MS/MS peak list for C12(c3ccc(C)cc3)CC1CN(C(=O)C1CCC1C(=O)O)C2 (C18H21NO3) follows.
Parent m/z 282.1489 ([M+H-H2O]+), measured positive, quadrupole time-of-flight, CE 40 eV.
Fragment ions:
+++, above 30% of base peak: m/z 142.078 [C11H10+]
++, 5-30%: m/z 157.102 [C12H13+], 141.071 [C11H9+], 129.071 [C10H9+], 105.070 [C8H9+]
+, below 5%: m/z 128.062 [C10H8+], 115.055 [C9H7+], 108.045 [C6H6NO+], 155.086 [C12H11+], 116.063 [C9H8+], 80.049 [C5H6N+], 110.061 [C6H8NO+]
CCS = 169.7
